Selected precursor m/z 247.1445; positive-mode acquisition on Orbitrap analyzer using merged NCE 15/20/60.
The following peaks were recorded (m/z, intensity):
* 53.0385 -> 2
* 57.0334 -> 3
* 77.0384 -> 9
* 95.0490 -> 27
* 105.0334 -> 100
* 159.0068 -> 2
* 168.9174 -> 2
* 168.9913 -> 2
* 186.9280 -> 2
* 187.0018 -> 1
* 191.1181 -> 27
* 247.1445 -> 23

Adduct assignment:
[M+H]+
Which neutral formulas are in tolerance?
C7H18N8S (-1.2 ppm), C14H18N2O2 (+1.6 ppm), C11H19FN2O3 (-3.0 ppm)
Give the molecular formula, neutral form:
C14H18N2O2
Can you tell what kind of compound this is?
Benzoic acids and derivatives
Structure, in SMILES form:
CCC(=O)N1CCN(C(=O)c2ccccc2)CC1
State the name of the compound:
Sunifiram
